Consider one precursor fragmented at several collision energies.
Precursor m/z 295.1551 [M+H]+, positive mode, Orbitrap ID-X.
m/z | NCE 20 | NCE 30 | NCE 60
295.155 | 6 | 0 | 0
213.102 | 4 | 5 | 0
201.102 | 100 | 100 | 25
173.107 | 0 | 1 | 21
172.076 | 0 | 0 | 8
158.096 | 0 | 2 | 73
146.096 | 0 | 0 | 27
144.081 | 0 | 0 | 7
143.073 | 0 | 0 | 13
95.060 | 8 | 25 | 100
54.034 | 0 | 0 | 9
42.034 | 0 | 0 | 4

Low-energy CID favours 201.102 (C12H13N2O+), whereas high-energy CID favours 95.060 (C5H7N2+).
FRAGMENTS: 201.102 C12H13N2O+; 173.107 C11H13N2+; 158.096 C11H12N+; 146.096 C10H12N+; 143.073 C10H9N+; 95.060 C5H7N2+
FORMULA: C17H18N4O
CLASS: N-alkylindoles
SMILES: c1(CN2CCc3c(c4ccccc4n3C)C2=O)nc[nH]c1C
NAME: alosetron
